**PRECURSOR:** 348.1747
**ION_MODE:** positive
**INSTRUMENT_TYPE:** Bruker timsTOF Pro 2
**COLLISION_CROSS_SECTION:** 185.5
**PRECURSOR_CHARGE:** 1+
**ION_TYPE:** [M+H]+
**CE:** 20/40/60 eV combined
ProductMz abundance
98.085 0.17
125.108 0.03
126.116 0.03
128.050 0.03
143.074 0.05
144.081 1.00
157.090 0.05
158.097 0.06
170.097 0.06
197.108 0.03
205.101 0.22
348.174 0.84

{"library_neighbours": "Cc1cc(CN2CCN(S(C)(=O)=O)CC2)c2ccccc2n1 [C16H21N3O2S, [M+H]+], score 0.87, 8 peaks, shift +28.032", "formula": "C18H25N3O2S", "smiles": "Cc1cc(CN2CCN(CCS(C)(=O)=O)CC2)c2ccccc2n1", "name": "4-{[4-(2-methanesulfonylethyl)piperazin-1-yl]methyl}-2-methylquinoline"}
